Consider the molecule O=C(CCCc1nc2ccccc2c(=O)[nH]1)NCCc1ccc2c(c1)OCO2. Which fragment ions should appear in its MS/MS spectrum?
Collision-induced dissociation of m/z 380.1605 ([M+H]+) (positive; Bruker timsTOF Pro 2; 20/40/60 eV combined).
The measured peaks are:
91.0546/9 = C7H7+, 119.0494/8 = C8H7O+, 120.0461/4 = C7H6NO+, 144.0448/3 = C9H6NO+, 149.0603/21 = C9H9O2+, 161.0714/6 = C9H9N2O+,
166.0865/3 = C9H12NO2+, 170.0603/2 = C11H8NO+, 173.0715/12 = C10H9N2O+, 187.0871/100 = C11H11N2O+, 215.0821/77 = C12H11N2O2+, 380.1616/83 = C21H22N3O4+
